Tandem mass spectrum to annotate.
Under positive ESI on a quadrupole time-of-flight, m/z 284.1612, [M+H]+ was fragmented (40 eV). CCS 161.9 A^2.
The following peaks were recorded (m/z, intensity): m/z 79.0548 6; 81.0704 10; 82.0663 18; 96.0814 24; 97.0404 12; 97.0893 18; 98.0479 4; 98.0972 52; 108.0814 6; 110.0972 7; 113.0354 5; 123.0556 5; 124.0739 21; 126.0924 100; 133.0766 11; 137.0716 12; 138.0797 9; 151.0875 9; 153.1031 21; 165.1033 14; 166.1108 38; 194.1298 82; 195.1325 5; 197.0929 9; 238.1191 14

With [M+H]+ as the ion type, we get M = 284.1612 - 1.0073 = 283.1539.
How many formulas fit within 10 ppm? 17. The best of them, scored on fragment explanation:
C13H21N3O4 +2.5 ppm, 91%
C11H18FN7O -6.2 ppm, 86%
C13H22ClN5 -8.7 ppm, 58%
Under C13H21N3O4, m/z 113.0354 reads as C4H5N2O2+; under C11H18FN7O it has no valid formula.
Given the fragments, C13H21N3O4 is the most plausible formula (+2.5 ppm; RDBE 5).
Explaining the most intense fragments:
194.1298 C10H16N3O+, loss of C3H6O3
126.0924 C7H12NO+, loss of C6H10N2O3
98.0972 C6H12N+, loss of C7H10N2O4
96.0814 C6H10N+, loss of C7H12N2O4
82.0663 C5H8N+, loss of C8H14N2O4
Substructures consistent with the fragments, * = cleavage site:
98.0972 *CC1CCCCN1*
96.0814 *CC1CCCCN1*
82.0663 *C1CCCCN1*
Solution: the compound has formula C13H21N3O4 and SMILES CCOCC1CCCCN1C(=O)Cn1nc(C)oc1=O.
